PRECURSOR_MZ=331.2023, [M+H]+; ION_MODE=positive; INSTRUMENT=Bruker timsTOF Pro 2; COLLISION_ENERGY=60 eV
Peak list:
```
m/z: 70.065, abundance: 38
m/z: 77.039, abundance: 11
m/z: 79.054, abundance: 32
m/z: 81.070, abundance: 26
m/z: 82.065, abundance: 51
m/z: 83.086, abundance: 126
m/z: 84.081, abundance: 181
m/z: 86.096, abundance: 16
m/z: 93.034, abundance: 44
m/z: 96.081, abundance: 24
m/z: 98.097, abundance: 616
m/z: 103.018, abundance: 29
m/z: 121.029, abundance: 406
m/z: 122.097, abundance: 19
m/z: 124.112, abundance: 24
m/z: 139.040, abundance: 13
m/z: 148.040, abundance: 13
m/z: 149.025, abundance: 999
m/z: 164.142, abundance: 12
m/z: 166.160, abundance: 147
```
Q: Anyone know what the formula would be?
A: C19H26N2O3
Q: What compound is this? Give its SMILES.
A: c1cc(C(=O)O)ccc1C(=O)NC1CCN(CC2CCCC2)CC1
Q: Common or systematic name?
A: 4-{[1-(cyclopentylmethyl)piperidin-4-yl]carbamoyl}benzoic acid
